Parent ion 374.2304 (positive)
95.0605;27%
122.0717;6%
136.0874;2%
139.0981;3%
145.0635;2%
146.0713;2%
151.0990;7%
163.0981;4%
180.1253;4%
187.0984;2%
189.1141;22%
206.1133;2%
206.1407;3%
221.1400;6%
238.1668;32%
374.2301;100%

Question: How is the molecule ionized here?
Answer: [M+H]+
Question: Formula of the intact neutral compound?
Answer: C18H27N7O2
Question: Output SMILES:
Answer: COC1CN(c2ccnc(N(C)C)n2)CC1NC(=O)CCc1cnn(C)c1
Question: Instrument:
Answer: Bruker timsTOF Pro 2
Question: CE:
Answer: 20/40/60 eV combined
Question: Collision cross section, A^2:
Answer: 183.1
